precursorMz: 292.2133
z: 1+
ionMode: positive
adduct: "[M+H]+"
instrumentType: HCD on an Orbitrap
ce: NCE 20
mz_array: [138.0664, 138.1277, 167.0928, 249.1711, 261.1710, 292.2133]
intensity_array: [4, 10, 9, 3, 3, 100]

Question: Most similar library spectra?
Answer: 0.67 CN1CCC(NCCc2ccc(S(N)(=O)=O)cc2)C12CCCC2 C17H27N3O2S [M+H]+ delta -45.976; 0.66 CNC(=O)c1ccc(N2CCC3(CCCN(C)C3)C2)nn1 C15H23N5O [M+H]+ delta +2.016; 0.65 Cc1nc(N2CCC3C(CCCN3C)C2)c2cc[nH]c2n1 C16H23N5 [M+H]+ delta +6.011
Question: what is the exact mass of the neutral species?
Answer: 291.2059
Question: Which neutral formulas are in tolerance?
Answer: C15H25N5O (+0.4 ppm), C15H33NS2 (+2.0 ppm), C12H26FN5O2 (-3.5 ppm), C14H29NO5 (+5.0 ppm)
Question: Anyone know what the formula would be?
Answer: C15H25N5O
Question: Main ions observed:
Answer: 167.0928 C7H11N4O+, 138.1277 C9H16N+, 138.0664 C6H8N3O+
Question: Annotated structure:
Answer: CCn1nc(C)c(C(=O)N2CCC3(CCCN3C)CC2)n1
